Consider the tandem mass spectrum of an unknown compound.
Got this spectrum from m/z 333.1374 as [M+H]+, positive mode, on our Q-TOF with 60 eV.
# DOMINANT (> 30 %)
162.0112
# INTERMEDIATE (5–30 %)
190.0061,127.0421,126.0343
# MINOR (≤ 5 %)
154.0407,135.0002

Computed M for [M+H]+: 333.1374 - 1.0073 = 332.1301
Of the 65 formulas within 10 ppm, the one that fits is C18H21ClN2O2 (+2.9 ppm, RDBE 9).
Key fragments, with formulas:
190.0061 C10H5ClNO+, loss of C8H17NO
162.0112 C9H5ClN+, loss of C9H17NO2
127.0421 C9H5N+, loss of C9H17ClNO2
126.0343 C9H4N+, loss of C9H18ClNO2
This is 6-chloro-8-[3-(2-methylpropoxy)pyrrolidine-1-carbonyl]quinoline (C18H21ClN2O2): CC(C)COC1CCN(C(=O)c2cc(Cl)cc3cccnc23)C1
